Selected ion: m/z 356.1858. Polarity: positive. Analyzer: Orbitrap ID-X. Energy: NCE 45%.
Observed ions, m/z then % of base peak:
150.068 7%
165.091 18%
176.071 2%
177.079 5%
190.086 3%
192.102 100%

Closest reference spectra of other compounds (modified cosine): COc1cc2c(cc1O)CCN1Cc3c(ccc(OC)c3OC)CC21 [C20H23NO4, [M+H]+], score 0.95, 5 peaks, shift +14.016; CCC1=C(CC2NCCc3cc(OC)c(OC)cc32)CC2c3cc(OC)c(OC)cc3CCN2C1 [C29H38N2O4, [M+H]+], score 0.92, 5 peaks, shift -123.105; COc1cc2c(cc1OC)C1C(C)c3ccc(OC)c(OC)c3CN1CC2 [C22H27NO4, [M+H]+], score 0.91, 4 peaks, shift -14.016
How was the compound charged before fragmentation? [M+H]+
Formula: C21H25NO4
Any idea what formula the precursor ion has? C21H26NO4+
What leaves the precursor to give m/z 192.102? C10H12O2
What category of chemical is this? Alkaloids and derivatives / Protoberberine alkaloids and derivatives
Predicted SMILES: COc1cc2c(cc1OC)C1Cc3ccc(OC)c(OC)c3CN1CC2
What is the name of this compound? Rotundine
Taxonomic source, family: Papaveraceae
